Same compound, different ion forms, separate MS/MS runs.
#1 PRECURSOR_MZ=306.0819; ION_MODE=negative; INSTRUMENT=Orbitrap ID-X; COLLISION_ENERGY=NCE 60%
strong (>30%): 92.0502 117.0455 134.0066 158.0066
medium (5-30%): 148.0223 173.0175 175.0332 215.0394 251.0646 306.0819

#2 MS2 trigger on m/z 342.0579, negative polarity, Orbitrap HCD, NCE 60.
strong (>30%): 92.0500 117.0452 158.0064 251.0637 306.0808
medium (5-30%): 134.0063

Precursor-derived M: 307.0892 from 306.0819 as [M-H]-, 307.0885 from 342.0579 as [M+Cl]-.
Q: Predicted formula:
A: C16H13N5S
Q: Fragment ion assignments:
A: from the [M-H]- precursor, 215.0394 C10H7N4S-, 134.0066 C7H4NS-, 92.0502 C6H6N-
Q: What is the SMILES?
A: Nc1[nH]nc(Nc2ccccc2)c1-c1nc2ccccc2s1
